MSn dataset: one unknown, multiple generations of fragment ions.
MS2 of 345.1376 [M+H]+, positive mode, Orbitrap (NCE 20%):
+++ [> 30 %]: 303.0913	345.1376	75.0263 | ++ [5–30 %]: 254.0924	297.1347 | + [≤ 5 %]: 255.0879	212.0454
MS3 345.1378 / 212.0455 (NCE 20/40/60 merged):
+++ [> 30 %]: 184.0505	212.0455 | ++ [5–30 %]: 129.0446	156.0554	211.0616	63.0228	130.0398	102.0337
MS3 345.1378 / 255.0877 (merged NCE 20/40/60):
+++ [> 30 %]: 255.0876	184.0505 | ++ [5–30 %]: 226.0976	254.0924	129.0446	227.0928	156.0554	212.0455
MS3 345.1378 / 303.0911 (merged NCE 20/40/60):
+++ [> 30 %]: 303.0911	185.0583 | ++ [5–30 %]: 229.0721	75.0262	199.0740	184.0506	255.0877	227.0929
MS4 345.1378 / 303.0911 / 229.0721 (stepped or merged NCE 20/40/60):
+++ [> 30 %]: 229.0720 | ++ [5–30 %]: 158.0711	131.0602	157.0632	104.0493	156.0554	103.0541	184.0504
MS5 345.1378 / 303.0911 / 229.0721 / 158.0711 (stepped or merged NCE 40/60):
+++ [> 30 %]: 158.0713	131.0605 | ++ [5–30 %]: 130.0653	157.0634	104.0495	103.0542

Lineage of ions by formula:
C17H21N4O2S+, minus C6H15NS gives C11H6N3O2+
C17H21N4O2S+, minus C4H10S gives C13H11N4O2+
C17H21N4O2S+, minus C3H6 gives C14H15N4O2S+, minus C3H6S gives C11H9N4O2+, minus C2HNO2 gives C9H8N3+
Which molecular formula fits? C17H20N4O2S. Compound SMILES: CSCCNC(=O)c1cc(-c2ccco2)nc2c1cnn2C(C)C.
